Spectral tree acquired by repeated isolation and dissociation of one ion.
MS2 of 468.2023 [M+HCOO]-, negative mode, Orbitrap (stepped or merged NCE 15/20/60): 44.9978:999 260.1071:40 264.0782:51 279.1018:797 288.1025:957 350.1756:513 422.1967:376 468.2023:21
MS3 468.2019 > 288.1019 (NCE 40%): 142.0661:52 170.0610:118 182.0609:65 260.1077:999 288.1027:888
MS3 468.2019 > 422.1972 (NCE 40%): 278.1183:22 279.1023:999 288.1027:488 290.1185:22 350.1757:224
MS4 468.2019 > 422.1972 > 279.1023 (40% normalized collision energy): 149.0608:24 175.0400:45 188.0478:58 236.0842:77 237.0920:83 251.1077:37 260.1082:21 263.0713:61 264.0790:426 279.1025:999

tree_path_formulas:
C26H30NO7- -(C7H16O5)-> C19H14NO2-
C26H30NO7- -(CH2O2)-> C25H28NO5- -(C7H13NO2)-> C18H15O3-
Q: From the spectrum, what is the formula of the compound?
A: C25H29NO5
Q: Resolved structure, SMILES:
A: COCCCNC(=O)C(C)Oc1cc(C)cc2oc(=O)c(Cc3ccccc3)c(C)c12
